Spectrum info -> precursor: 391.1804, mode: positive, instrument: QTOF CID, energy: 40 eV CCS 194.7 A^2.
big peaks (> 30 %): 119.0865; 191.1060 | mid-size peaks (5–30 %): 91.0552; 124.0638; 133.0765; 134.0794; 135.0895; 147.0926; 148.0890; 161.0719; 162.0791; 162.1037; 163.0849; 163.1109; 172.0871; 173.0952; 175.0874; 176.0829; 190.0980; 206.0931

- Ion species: [M+H]+
- formula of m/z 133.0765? C8H9N2+
- What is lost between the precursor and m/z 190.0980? C9H15NO2S
- Write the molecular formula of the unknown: C19H26N4O3S
- What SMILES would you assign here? CC(C)c1cccc(S(=O)(=O)N2CCCC(c3nn(C)cc3C(N)=O)C2)c1
